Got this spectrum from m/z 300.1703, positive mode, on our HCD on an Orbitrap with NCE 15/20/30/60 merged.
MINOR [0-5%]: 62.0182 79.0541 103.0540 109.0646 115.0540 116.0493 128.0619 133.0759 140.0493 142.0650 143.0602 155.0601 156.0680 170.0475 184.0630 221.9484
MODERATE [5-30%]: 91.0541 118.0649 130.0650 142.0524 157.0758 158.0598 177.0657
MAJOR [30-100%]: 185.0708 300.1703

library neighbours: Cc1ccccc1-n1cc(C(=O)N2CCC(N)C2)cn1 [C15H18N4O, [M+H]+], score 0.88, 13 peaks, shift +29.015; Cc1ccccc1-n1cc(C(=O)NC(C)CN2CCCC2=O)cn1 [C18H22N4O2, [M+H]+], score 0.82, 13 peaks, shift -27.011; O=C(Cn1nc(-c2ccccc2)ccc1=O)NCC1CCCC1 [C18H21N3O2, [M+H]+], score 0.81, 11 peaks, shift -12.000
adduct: [M+H]+
formula: C17H21N3O2
smiles: Cc1ccccc1-n1cc(C(=O)NCC2CCCOC2)cn1
